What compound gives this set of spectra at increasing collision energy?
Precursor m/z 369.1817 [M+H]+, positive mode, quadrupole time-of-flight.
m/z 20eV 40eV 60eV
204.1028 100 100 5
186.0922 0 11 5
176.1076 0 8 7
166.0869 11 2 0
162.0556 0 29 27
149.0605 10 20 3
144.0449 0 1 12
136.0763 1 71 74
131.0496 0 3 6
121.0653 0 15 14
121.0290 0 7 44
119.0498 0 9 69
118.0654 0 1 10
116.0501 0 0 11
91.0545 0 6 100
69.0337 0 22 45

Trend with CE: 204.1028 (C12H14NO2+) dominant early, 91.0545 (C7H7+) dominant late.
1. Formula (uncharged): C21H24N2O4
2. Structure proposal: CCOc1ccccc1C(=O)NC(C)c1ccc2c(c1)OC(CC)C(=O)N2
3. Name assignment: 2-ethoxy-N-[1-(2-ethyl-3-oxo-3,4-dihydro-2H-1,4-benzoxazin-7-yl)ethyl]benzamide
